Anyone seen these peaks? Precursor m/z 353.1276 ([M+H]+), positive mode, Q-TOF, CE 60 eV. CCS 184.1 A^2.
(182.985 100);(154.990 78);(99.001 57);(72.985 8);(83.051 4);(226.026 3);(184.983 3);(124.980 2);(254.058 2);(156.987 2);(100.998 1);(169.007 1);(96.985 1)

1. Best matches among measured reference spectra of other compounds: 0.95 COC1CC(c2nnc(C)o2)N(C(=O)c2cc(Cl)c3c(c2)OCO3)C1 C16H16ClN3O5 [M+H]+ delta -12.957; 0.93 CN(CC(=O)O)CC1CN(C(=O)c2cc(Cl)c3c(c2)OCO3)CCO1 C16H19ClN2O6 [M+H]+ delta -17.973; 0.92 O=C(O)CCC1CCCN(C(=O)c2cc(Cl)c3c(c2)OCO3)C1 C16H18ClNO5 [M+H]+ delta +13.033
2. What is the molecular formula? C17H21ClN2O4
3. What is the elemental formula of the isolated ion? C17H22ClN2O4+
4. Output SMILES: CCN1CCN(C(=O)c2cc(Cl)c3c(c2)OCO3)CC12CCOC2
